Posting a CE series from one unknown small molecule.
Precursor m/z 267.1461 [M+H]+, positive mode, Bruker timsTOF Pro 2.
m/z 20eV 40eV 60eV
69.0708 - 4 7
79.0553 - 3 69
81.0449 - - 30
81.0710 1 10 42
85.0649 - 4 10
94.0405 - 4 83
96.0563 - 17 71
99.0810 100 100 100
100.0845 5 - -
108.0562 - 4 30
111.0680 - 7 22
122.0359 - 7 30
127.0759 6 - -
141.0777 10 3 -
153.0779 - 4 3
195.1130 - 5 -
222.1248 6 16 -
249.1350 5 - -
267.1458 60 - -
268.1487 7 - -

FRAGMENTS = 222.1248 C11H16N3O2+, 141.0777 C5H9N4O+, 122.0359 C5H4N3O+, 111.0680 C4H7N4+, 108.0562 C5H6N3+, 99.0810 C6H11O+, 96.0563 C4H6N3+, 94.0405 C4H4N3+
FORMULA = C12H18N4O3
SMILES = CC1(C(=O)Nc2cnn(CC(N)=O)c2)CCCOC1
